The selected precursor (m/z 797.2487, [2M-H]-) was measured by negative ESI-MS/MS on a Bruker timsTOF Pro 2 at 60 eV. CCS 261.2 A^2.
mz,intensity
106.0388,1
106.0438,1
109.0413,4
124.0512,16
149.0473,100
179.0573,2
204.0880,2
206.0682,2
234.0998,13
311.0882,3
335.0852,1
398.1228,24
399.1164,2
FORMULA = C17H17N7O5
PRECURSOR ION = C34H33N14O10-
FRAGMENTS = 234.0998 C10H12N5O2-; 149.0473 C6H5N4O-; 124.0512 C5H6N3O-; 109.0413 C5H5N2O-
GROUPS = nitro, urea, benzene ring, morpholine, pyrazole
SMILES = Cn1cc(-c2nc(C3COCCN3C(=O)Nc3cccc([N+](=O)[O-])c3)no2)cn1
NAME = 3-[5-(1-methyl-1H-pyrazol-4-yl)-1,2,4-oxadiazol-3-yl]-N-(3-nitrophenyl)morpholine-4-carboxamide
